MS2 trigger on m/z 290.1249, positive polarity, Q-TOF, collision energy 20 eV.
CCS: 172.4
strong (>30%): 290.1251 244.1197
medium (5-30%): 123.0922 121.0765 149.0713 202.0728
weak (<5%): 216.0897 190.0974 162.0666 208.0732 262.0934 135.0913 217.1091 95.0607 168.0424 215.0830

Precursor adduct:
[M+H]+
Monoisotopic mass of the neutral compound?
289.1175
Which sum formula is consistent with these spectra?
C13H15N5O3
Q: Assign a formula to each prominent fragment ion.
244.1197 C12H14N5O+; 216.0897 C10H10N5O+; 202.0728 C9H8N5O+; 162.0666 C8H8N3O+; 149.0713 C8H9N2O+; 123.0922 C7H11N2+; 121.0765 C7H9N2+
Predicted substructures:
carboxylic acid; amide; pyrazole
Top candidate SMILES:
Cn1ncc(C2CC2)c1C(=O)Nc1cnn(CC(=O)O)c1
